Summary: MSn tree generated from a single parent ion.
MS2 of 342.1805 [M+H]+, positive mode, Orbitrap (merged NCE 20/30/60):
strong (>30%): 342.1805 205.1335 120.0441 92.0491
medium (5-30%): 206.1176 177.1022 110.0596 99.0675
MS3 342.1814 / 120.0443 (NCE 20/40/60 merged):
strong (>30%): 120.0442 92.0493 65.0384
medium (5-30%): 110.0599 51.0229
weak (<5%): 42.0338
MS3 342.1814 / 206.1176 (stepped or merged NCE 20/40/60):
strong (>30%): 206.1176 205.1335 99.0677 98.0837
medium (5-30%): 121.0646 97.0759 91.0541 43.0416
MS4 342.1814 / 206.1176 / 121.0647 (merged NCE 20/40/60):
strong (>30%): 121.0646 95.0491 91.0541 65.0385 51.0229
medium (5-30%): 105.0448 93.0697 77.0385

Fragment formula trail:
C19H24N3O3+, minus C12H18N2O2 gives C7H6NO+
C19H24N3O3+, minus C7H8N2O gives C12H16NO2+, minus C4H7NO gives C8H9O+
Question: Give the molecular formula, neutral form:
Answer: C19H23N3O3
Question: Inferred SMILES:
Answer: Cc1cccc(OCC(=O)NCCCNC(=O)c2ccc(C)nc2)c1
Question: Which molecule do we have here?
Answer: 6-Methyl-N-[3-(2-m-tolyloxy-acetylamino)-propyl]-nicotinamide
